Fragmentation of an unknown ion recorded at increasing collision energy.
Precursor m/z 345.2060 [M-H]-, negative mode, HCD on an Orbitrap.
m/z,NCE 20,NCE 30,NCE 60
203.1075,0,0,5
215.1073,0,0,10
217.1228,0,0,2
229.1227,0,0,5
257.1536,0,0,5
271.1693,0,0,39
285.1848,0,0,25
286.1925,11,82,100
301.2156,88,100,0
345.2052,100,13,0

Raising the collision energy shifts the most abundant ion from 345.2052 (C21H29O4-) to 286.1925 (C19H26O2-).
Q: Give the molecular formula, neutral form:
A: C21H30O4
Q: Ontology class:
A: Diterpenoids
Q: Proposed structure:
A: COC(=O)C12CCCC(C)(C)C1CCc1cc(C(C)C)c(O)c(O)c12
Q: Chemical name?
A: Methyl Carnosate
Q: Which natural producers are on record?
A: Salvia officinalis, Salvia rosmarinus, Salvia lanigera
